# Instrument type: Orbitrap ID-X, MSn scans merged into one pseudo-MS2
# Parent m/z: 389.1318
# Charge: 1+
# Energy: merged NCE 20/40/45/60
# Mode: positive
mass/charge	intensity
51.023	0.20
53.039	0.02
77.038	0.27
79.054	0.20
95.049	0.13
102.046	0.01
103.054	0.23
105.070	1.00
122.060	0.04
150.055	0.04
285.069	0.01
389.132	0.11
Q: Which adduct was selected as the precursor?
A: [M+H]+
Q: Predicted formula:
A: C23H20N2O2S
Q: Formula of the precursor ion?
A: C23H21N2O2S+
Q: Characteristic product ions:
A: 77.038 = phenyl
Q: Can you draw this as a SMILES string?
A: Oc1ccc(-c2csc(=Nc3ccccc3)n2CCc2ccccc2)c(O)c1
